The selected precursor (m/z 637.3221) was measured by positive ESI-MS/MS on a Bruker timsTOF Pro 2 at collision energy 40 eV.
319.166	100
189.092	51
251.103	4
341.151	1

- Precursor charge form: [2M+H]+
- State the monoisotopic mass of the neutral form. 318.1580
- What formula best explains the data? C17H22N2O4
- What's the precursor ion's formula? C34H45N4O8+
- Determine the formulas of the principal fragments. 319.166 C17H23N2O4+, 251.103 C12H15N2O4+, 189.092 C12H13O2+
- Identify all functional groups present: amide, alcohol, benzene ring, pyrrolidine
- Deduced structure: NC(=O)C1(O)CCN(C(=O)c2cccc(OC3CCCC3)c2)C1
